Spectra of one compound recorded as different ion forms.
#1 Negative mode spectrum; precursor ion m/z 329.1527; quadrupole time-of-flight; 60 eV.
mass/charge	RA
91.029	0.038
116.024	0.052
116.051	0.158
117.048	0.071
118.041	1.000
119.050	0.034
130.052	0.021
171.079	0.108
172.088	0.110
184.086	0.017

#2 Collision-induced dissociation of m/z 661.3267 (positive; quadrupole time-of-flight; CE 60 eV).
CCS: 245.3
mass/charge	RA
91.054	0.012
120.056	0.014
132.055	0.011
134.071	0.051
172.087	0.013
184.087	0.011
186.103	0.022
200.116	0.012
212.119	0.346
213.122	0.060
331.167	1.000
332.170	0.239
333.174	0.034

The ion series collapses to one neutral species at 330.1600 from 329.1527 as [M-H]-; 330.1597 from 661.3267 as [2M+H]+.
- Identify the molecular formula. C19H18N6
- Peak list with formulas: from the [M-H]- precursor, 172.088 C10H10N3-, 171.079 C10H9N3-, 118.041 C6H4N3-, 116.051 C8H6N-, 116.024 C6H2N3-
- Any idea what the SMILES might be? c1ccnc(NC2CCc3nnc(Cc4ccccc4)n3C2)c1C#N
- Proper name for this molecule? 2-({3-benzyl-5H,6H,7H,8H-[1,2,4]triazolo[4,3-a]pyridin-6-yl}amino)pyridine-3-carbonitrile
